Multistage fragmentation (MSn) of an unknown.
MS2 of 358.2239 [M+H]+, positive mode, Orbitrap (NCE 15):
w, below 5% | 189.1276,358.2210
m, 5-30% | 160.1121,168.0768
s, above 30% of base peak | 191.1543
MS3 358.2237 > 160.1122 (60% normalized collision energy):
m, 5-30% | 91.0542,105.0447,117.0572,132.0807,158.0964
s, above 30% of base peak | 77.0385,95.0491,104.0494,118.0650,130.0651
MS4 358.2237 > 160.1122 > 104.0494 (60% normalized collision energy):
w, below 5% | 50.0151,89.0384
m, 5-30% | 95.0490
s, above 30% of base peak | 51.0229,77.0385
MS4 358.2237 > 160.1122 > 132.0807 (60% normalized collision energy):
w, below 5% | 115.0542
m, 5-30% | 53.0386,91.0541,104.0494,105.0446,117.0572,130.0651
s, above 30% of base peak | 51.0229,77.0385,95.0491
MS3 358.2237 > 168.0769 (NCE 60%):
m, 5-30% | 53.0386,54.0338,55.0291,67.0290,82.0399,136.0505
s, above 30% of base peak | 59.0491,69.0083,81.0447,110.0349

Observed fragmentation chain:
C19H28N5O2+ -(C8H14N4O2)-> C11H14N+ -(C4H8)-> C7H6N+
C19H28N5O2+ -(C8H14N4O2)-> C11H14N+ -(C2H4)-> C9H10N+
C19H28N5O2+ -(C12H18N2)-> C7H10N3O2+
1. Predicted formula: C19H27N5O2
2. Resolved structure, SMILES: COCCn1ccc(NC(=O)N(C)C2CCCN(c3ccccc3)C2)n1
